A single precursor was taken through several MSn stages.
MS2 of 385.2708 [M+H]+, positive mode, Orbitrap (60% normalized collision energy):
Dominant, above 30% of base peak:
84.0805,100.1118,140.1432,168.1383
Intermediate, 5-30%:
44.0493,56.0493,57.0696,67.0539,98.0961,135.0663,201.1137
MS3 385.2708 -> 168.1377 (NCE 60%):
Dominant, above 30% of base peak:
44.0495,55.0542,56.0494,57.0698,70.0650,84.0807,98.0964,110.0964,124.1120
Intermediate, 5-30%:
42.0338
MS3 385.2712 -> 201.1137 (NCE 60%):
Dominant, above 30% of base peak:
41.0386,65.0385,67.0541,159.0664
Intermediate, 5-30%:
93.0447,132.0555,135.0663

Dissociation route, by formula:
C21H33N6O+ -(C11H15N5)-> C10H18NO+
C21H33N6O+ -(C10H20N2O)-> C11H13N4+
formula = C21H32N6O
smiles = CC(C)CN1CCCC(C(=O)NCC(Nc2ncnn3cccc23)C2CC2)C1
name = N-[2-cyclopropyl-2-({pyrrolo[2,1-f][1,2,4]triazin-4-yl}amino)ethyl]-1-(2-methylpropyl)piperidine-3-carboxamide
